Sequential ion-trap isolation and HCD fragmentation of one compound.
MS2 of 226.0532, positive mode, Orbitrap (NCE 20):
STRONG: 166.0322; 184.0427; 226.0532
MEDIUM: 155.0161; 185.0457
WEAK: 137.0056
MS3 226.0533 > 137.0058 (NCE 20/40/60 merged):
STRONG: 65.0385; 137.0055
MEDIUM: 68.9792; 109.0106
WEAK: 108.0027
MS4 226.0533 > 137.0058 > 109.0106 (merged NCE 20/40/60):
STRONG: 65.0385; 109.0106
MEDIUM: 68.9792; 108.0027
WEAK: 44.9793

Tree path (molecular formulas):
C10H12NO3S+ -(C3H7NO2)-> C7H5OS+ -(CO)-> C6H5S+
By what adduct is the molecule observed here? [M+H]+. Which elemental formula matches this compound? C10H11NO3S. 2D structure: O=C(C)N1CCc2sc(C(=O)O)cc2C1.
